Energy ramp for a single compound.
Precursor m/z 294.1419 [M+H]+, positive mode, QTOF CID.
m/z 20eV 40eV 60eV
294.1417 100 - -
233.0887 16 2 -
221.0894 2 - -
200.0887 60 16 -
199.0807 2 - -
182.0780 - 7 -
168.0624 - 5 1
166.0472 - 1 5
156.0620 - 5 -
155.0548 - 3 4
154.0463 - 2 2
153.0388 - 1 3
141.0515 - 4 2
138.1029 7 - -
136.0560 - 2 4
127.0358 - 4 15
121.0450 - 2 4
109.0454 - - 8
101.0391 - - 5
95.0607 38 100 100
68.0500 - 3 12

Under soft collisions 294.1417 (C15H18F2N3O+) leads; under hard collisions 95.0607 (C5H7N2+) leads.
Fragments	233.0887 C13H11F2N2+; 200.0887 C10H12F2NO+; 127.0358 C7H5F2+; 95.0607 C5H7N2+; 68.0500 C4H6N+
Formula	C15H17F2N3O
Smiles	Cc1c[nH]nc1CN1CCOC(c2ccc(F)cc2F)C1
Name	2-(2,4-difluorophenyl)-4-[(4-methyl-1H-pyrazol-3-yl)methyl]morpholine
